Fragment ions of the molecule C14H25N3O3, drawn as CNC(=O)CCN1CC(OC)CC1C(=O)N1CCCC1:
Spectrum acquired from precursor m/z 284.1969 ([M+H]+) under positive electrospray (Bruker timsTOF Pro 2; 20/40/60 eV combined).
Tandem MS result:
68.0499 ... 2 = C4H6N+, 80.0498 ... 41 = C5H6N+, 82.0657 ... 2 = C5H8N+, 84.0811 ... 26 = C5H10N+, 86.0604 ... 18 = C4H8NO+, 100.0762 ... 2 = C5H10NO+, 112.0758 ... 4 = C6H10NO+, 122.0604 ... 20 = C7H8NO+, 153.1027 ... 46 = C8H13N2O+, 185.1290 ... 100 = C9H17N2O2+, 199.1445 ... 4 = C10H19N2O2+, 211.1446 ... 13 = C11H19N2O2+, 284.1974 ... 36 = C14H26N3O3+
